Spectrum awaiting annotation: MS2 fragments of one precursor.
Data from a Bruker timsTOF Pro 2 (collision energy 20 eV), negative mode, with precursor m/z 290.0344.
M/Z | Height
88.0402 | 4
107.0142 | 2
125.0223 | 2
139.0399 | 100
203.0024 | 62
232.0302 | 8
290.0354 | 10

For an [M-H]- ion, the uncharged species has mass 290.0344 + 1.0073 = 291.0417 Da.
Formula: C10H13NO7S, +1.4 ppm, RDBE 5 (one of 52 candidates at 10 ppm).
Annotated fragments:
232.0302 C8H10NO5S-, loss of C2H2O2
203.0024 C7H7O5S-, loss of C3H5NO2
139.0399 C7H7O3-, loss of C3H5NO4S
88.0402 C3H6NO2-, loss of C7H6O5S
Each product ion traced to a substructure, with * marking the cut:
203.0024 *S(=O)(=O)c1cc(C(=O)OC)c(C)o1
139.0399 *c1cc(C(=O)OC)c(C)o1
88.0402 *N(C)CC(=O)O
Pretty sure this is COC(=O)c1cc(S(=O)(=O)N(C)CC(=O)O)oc1C - formula checks out as C10H13NO7S.
